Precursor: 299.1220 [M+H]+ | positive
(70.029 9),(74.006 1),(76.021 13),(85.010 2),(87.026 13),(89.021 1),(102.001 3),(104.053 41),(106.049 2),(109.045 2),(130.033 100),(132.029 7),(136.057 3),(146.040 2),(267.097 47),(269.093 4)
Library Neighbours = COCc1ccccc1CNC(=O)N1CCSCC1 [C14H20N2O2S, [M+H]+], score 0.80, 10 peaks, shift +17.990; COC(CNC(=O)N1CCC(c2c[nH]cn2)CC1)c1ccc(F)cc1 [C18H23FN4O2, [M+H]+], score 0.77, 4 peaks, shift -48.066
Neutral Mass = 298.1151
Formula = C14H19FN2O2S
Smiles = C1CN(C(=O)NCC(OC)c2ccc(F)cc2)CCS1
Name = N-[2-(4-fluorophenyl)-2-methoxyethyl]thiomorpholine-4-carboxamide
Instrument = Bruker timsTOF Pro 2
Collision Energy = 20/40/60 eV combined
Ccs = 169.0
